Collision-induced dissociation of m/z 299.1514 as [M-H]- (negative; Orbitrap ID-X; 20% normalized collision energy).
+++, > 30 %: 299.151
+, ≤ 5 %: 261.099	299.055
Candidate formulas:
C16H20N4O2 (+0.2 ppm), C12H25FO7 (+0.8 ppm), C16H28OS2 (+1.7 ppm), C15H24O6 (+4.6 ppm); 13 CHNOPSFCl formulas within 5 ppm
Write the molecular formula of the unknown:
C16H20N4O2
